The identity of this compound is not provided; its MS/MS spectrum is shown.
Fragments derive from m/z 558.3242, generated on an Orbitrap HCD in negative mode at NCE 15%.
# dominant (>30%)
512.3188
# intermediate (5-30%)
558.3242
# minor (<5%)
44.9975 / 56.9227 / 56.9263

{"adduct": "[M+HCOO]-", "neutral_losses": "CH2O2 (formic acid from the adduct) to 512.3188", "formula": "C29H41F2N5O", "class": "Tropane alkaloids", "groups": "amide; tertiary amine; benzene ring; piperidine; pyrrolidine", "smiles": "Cc1nnc(C(C)C)n1C1CC2CCC(C1)N2CCC(NC(=O)C1CCC(F)(F)CC1)c1ccccc1", "name": "Maraviroc"}
